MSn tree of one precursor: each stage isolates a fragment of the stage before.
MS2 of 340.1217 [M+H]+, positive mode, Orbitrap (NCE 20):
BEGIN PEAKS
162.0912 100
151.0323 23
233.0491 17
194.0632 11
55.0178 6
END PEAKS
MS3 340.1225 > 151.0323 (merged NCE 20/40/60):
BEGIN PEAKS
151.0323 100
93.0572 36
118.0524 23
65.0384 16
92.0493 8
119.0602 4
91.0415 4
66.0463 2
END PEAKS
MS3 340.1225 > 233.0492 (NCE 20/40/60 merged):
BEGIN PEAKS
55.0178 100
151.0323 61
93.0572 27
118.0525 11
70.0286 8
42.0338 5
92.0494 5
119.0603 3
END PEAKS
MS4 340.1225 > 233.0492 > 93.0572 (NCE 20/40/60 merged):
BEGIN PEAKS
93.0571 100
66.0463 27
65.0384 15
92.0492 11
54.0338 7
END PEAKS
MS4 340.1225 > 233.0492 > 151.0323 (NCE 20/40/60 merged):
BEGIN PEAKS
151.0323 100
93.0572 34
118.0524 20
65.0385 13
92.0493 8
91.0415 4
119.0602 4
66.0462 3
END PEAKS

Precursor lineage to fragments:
C17H18N5OS+ -(C7H9N)-> C10H9N4OS+ -(C4H2N3OS)-> C6H7N+
Chemical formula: C17H17N5OS. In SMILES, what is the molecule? Cc1cccc(NC(=O)CCSc2nnnn2-c2ccccc2)c1.
